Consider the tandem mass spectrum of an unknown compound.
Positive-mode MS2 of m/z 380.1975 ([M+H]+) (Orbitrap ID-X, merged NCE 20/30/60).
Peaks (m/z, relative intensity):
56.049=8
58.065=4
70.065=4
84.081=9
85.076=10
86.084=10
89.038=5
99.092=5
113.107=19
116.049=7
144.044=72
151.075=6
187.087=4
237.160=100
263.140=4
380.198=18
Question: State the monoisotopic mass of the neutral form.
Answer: 379.1896
Question: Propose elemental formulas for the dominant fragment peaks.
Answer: 237.160 C13H21N2O2+, 144.044 C9H6NO+, 113.107 C6H13N2+, 86.084 C4H10N2+, 85.076 C4H9N2+
Question: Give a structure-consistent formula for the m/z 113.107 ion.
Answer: C6H13N2+
Question: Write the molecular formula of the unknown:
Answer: C22H25N3O3
Question: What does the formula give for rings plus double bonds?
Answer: 12
Question: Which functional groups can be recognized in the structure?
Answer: amide, methoxy, tertiary amine, benzene ring, indole, piperazine
Question: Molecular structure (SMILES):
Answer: c1(OC)ccc(OCCN2CCN(C(=O)c3cc4ccccc4[nH]3)CC2)cc1
